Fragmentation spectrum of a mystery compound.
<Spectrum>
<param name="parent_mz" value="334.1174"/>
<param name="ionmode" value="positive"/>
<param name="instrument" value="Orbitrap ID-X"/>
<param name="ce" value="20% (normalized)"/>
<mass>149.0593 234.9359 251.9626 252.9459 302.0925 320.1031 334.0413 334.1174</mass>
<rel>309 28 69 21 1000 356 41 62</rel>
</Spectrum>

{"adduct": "[M+H]+", "formula": "C19H15N3O3", "smiles": "COC(=O)c1ccc(Cn2c(-c3nnco3)cc3ccccc32)cc1"}
